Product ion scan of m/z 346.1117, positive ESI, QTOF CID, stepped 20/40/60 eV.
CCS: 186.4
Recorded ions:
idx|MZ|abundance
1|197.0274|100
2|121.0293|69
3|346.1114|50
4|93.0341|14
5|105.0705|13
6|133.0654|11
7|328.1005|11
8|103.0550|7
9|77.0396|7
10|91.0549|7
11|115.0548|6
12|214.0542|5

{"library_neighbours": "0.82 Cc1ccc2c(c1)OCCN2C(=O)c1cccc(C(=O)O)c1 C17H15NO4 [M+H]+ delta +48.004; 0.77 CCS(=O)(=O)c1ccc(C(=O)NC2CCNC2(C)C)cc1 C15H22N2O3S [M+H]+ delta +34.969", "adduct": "[M+H]+", "candidate_formulas": "C18H19NO4S (+2.7 ppm), C12H21F2NO6S (-3.9 ppm), C21H13F2N3 (-9.7 ppm); 76 CHNOPSFCl formulas within 10 ppm", "formula": "C18H19NO4S", "smiles": "c1ccccc1C1(NC(=O)c2ccc(S(=O)(=O)CC)cc2)COC1"}
